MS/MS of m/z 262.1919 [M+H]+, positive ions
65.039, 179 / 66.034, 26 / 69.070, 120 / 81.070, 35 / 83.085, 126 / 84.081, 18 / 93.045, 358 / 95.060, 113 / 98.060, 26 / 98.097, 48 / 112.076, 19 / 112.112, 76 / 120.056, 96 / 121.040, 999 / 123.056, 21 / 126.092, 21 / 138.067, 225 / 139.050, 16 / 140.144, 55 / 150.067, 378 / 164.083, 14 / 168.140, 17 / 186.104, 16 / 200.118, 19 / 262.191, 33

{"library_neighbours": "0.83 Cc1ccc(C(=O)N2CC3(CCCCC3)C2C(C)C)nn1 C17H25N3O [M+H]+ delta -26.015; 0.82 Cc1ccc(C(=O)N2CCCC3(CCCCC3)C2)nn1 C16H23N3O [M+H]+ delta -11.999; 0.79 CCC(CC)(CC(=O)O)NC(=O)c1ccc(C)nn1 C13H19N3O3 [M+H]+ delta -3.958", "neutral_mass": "261.1841", "candidate_formulas": "C15H23N3O (+2.0 ppm), C12H24FN3O2 (-2.4 ppm), C13H28NO2P (-4.4 ppm), C8H20FN9 (+7.9 ppm); 5 CHNOPSFCl formulas within 10 ppm", "formula": "C15H23N3O", "precursor_ion": "C15H24N3O+", "smiles": "CCC1(CC)CCCN(C(=O)c2ccc(C)nn2)C1", "instrument": "Bruker timsTOF Pro 2", "collision_energy": "40 eV", "ccs": "163.6"}
